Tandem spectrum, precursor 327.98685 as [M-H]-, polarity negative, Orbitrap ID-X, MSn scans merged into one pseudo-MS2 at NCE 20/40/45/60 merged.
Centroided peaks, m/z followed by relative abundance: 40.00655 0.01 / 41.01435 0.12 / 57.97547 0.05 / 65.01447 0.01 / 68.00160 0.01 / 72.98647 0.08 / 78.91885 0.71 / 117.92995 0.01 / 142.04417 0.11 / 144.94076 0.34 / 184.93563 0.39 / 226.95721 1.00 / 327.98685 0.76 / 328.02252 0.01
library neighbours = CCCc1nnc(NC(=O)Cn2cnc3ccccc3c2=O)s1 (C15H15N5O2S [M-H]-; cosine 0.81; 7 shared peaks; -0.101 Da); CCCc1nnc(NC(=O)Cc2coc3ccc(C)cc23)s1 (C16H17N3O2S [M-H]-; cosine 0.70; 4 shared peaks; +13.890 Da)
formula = C10H12BrN5OS
fragments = 184.93563 C5H2BrN2O-; 144.94076 C3H2BrN2-; 78.91885 Br-
smiles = N(C(=O)Cn1cc(Br)cn1)c1nnc(C(C)C)s1
